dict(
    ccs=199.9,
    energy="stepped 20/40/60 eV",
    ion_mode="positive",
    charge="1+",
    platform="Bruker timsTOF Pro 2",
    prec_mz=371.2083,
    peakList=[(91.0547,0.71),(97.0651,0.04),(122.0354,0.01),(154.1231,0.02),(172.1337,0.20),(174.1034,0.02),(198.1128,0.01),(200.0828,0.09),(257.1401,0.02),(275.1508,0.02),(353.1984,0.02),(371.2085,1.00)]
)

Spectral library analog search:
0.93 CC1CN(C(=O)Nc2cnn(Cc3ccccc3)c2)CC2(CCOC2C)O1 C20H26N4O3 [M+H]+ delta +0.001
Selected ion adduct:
[M+H]+
Formula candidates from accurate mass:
C20H26N4O3 (+1.4 ppm), C14H27N8O2P (+4.2 ppm), C16H30N6S2 (+10.0 ppm); 57 CHNOPSFCl formulas within 10 ppm
Formula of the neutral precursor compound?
C20H26N4O3
Substructure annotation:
urea, benzene ring, morpholine, pyrazole
Structure, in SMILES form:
c1ccccc1Cn1cc(NC(=O)N2CC(C)OC3(CCOCC3)C2)cn1
